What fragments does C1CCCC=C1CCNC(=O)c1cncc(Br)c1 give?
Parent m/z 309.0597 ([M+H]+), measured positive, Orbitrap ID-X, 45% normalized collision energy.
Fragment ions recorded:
67.0541:8 79.0541:3 107.0854:2 109.1011:3 124.1119:4 134.0473:4 156.9521:4 157.9598:9 170.9553:7 183.9391:15 184.9709:3 185.9549:27 188.9659:5 200.9658:11 212.9658:100 309.0598:9
